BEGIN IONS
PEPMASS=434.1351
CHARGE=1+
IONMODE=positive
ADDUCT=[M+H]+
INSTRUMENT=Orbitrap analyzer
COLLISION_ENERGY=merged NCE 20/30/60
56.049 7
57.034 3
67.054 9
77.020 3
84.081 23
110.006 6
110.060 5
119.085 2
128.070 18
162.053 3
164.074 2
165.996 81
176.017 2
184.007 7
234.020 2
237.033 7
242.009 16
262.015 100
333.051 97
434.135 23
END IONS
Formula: C18H22F3N3O4S
Smiles: CCn1c(=O)c2c(C)c(C(=O)N3CCC(O)CC3)sc2n(CCC(F)(F)F)c1=O
